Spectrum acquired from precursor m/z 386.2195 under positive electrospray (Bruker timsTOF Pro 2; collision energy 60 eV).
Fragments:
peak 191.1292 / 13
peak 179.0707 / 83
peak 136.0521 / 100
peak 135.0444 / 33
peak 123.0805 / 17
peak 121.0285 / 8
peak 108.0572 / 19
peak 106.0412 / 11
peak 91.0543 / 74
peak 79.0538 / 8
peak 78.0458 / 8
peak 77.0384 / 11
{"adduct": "[M+H]+", "formula": "C20H27N5O3", "name": "3,4-dimethoxy-2-methyl-N-({1-[6-(methylamino)pyrimidin-4-yl]pyrrolidin-2-yl}methyl)benzamide", "smiles": "CNc1cc(N2CCCC2CNC(=O)c2ccc(OC)c(OC)c2C)ncn1"}
